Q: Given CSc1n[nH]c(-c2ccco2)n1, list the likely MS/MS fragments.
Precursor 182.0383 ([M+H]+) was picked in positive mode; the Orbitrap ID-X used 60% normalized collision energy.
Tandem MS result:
94.029 100
74.006 13
43.029 11
67.041 11
46.995 10 CH3S+
167.015 9 C6H5N3OS+
62.006 9
81.045 8
73.993 7
108.032 6
109.040 5
89.017 4
54.034 4
66.034 4
44.979 3 CHS+
88.009 2
